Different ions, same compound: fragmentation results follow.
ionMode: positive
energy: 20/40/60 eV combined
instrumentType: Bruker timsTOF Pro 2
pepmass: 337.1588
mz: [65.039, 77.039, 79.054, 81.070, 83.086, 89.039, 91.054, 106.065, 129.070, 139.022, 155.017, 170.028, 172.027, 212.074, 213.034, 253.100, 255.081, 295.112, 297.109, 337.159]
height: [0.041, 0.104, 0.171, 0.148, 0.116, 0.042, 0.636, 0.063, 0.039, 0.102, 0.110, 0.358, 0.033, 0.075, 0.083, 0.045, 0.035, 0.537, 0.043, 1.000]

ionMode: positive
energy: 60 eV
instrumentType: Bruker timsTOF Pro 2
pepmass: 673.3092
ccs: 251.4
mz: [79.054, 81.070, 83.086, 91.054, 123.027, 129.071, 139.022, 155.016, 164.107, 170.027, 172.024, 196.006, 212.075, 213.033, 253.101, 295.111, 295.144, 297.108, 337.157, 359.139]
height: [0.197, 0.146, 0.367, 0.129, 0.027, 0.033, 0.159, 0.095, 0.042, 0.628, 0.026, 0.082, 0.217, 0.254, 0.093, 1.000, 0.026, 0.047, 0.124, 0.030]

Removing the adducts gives 336.1515 from 337.1588 as [M+H]+, 336.1510 from 673.3092 as [2M+H]+.
1. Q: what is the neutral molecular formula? C17H24N2O3S
2. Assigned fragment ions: from the [2M+H]+ precursor, 295.111 C14H19N2O3S+, 212.075 C10H14NO2S+, 170.027 C7H8NO2S+, 83.086 C6H11+, 79.054 C6H7+
3. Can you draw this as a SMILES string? c1(CNC(=O)CC2C=CCC2)cccc(S(=O)(=O)NC(C)C)c1
